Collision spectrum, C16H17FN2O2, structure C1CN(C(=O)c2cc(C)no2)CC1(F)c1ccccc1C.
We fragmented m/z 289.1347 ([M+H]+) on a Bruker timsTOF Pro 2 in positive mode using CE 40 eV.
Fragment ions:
{"peak_mz": [82.0294,110.0246,128.0622,129.0691,131.0860,143.0739,158.0971,160.1124],
 "I": [100,93,14,16,8,8,16,11],
 "ion": ["","C5H4NO2+","C10H8+","C10H9+","C10H11+","","","C11H14N+"]}
Collision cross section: 168.0
